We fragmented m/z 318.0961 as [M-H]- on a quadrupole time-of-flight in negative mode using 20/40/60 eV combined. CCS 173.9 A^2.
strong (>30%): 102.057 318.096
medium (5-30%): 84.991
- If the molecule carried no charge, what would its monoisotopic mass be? 319.1031
- What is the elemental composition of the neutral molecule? C14H16F3NO4
- Assign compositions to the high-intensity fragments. 102.057 C4H8NO2-, 84.991 CF3O-
- Translate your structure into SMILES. CC(C)(NC(=O)CCc1ccccc1OC(F)(F)F)C(=O)O
- Give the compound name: 2-methyl-2-{3-[2-(trifluoromethoxy)phenyl]propanamido}propanoic acid
